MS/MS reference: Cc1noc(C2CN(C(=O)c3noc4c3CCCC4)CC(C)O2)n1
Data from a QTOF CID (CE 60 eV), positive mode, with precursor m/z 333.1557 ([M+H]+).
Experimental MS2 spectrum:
strong (>30%): 77.040 79.055 94.066 [C6H8N+] 122.061 [C7H8NO+] 150.056 [C8H8NO2+]
medium (5-30%): 80.014 [C4H2NO+] 80.051 [C5H6N+] 83.025 [C3H3N2O+]
Ion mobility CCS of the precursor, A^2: 175.1
